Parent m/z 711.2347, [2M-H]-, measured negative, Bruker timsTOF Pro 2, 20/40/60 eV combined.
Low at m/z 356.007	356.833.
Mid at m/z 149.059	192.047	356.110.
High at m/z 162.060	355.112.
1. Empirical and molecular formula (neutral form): C16H21FN2O4S
2. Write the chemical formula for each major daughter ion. 192.047 C10H7FNO2-, 162.060 C6H12NO2S-, 149.059 C9H9O2-
3. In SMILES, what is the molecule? CC1CCCN(S(=O)(=O)N2CCc3c(F)ccc(C(=O)O)c3C2)C1
